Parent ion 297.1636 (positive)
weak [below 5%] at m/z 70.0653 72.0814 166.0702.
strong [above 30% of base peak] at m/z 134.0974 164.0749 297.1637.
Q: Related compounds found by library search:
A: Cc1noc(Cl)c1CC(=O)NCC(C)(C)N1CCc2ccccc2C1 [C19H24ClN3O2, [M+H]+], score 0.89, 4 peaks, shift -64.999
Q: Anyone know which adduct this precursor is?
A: [M+H]+
Q: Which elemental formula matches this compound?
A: C15H24N2O2S
Q: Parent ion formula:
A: C15H25N2O2S+
Q: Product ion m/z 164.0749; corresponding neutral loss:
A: C9H11N
Q: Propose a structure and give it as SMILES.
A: CCS(=O)(=O)NCC(C)(C)N1CCc2ccccc2C1
Q: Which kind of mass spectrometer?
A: Bruker timsTOF Pro 2
Q: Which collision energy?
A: 20 eV
Q: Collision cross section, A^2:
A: 166.0
